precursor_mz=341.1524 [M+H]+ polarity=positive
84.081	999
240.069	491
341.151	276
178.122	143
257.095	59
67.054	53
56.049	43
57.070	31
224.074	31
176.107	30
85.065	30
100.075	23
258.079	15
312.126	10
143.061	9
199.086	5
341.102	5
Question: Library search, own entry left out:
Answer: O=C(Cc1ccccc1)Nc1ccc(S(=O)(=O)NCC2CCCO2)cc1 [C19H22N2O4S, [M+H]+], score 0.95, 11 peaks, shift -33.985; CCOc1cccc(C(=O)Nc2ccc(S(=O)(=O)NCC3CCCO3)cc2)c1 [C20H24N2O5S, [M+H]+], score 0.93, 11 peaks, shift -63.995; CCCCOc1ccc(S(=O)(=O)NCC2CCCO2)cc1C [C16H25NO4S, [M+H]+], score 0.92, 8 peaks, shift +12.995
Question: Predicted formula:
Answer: C16H24N2O4S
Question: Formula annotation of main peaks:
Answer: 257.095 C11H17N2O3S+; 240.069 C11H14NO3S+; 178.122 C11H16NO+; 84.081 C5H10N+; 67.054 C5H7+
Question: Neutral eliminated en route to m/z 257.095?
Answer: C5H8O
Question: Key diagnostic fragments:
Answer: 57.070 = butyl cation
Question: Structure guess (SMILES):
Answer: O=S(=O)(NCC1CCCO1)c1ccc(NC(=O)C(C)(C)C)cc1
Question: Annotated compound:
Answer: 2,2-dimethyl-N-(4-{[(tetrahydro-2-furanylmethyl)amino]sulfonyl}phenyl)propanamide
Question: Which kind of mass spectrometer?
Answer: Orbitrap ID-X
Question: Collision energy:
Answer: 20% (normalized)
